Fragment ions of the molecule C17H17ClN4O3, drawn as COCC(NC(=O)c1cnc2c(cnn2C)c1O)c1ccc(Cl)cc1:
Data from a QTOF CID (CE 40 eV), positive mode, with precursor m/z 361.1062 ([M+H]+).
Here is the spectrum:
Peak m/z & norm. int. & ion \\
91.055 & 5 & C7H7+ \\
101.040 & 3 & C8H5+ \\
102.047 & 5 & C8H6+ \\
103.054 & 5 & C8H7+ \\
105.071 & 12 & C8H9+ \\
134.074 & 15 &  \\
137.016 & 21 & C8H6Cl+ \\
139.032 & 9 & C8H8Cl+ \\
148.052 & 2 &  \\
151.033 & 5 & C9H8Cl+ \\
154.043 & 3 & C8H9ClN+ \\
169.042 & 24 & C9H10ClO+ \\
175.062 & 5 &  \\
176.046 & 100 & C8H6N3O2+ \\
CCS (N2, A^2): 187.2
